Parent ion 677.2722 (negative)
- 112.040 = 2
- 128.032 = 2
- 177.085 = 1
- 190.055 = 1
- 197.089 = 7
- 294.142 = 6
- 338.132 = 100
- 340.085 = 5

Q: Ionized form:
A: [2M-H]-
Q: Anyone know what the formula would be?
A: C16H19F2N3O3
Q: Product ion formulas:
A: 338.132 C16H18F2N3O3-; 294.142 C15H18F2N3O-
Q: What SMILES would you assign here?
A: O=C(O)C1CCC(C(=O)N2CCN(c3cc(F)ccc3F)CC2)N1
Q: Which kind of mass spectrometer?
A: Bruker timsTOF Pro 2
Q: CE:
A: 20/40/60 eV combined
Q: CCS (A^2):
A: 245.6
